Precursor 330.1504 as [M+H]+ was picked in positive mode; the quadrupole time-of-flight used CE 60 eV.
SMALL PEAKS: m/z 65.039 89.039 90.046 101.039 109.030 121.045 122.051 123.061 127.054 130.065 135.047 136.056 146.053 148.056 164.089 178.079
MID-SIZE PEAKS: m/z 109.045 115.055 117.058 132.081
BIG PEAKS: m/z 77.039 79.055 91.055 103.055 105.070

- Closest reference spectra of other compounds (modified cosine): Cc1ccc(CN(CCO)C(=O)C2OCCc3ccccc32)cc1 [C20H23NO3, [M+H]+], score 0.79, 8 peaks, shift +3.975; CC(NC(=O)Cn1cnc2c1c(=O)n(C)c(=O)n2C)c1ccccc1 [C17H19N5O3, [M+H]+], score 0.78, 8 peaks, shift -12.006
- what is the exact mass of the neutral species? 329.1427
- State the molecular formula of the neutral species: C19H20FNO3
- Formula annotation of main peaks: 105.070 C8H9+; 103.055 C8H7+; 91.055 C7H7+
- Any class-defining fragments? 109.045 = fluorobenzyl, 91.055 = benzyl/tropylium, 77.039 = phenyl
- how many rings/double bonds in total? 10
- Tentative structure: COC(C(=O)N1CCOC(c2cccc(F)c2)C1)c1ccccc1
